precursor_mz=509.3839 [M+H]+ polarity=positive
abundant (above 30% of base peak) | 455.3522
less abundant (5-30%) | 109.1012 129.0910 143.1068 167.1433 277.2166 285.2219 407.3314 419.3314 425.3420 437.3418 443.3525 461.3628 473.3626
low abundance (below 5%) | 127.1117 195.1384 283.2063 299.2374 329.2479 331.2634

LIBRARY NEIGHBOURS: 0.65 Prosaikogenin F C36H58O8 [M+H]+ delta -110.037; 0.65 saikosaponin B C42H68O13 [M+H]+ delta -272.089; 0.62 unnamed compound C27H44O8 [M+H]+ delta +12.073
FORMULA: C30H52O6
FRAGMENTS: 473.3626 C30H49O4+; 461.3628 C29H49O4+; 455.3522 C30H47O3+; 443.3525 C29H47O3+; 437.3418 C30H45O2+; 285.2219 C20H29O+; 143.1068 C8H15O2+; 129.0910 C7H13O2+
RDBE: 5
NP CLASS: Terpenoids; Triterpenoids
SMILES: CC(C)(O)C(O)CCC(CO)C1CCC2(C)C3=C(CC(O)C12C)C1(C)CC(O)C(O)C(C)(C)C1CC3
NAME: Fasciculol C
INSTRUMENT: Orbitrap ID-X
COLLISION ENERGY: NCE 15%
